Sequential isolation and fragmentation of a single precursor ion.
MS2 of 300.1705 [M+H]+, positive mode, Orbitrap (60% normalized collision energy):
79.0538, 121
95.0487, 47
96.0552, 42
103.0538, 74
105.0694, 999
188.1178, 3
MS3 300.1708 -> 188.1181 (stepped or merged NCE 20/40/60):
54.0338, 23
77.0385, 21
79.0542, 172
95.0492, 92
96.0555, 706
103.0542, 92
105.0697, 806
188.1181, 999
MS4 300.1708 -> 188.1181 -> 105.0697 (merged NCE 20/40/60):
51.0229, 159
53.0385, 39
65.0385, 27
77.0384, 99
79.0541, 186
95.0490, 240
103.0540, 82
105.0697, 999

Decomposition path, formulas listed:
C17H22N3O2+ -(C6H8O2)-> C11H14N3+ -(C3H5N3)-> C8H9+
1. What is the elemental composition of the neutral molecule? C17H21N3O2
2. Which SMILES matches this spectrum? Cc1cccc(Cn2nccc2NC(=O)C2CCOCC2)c1
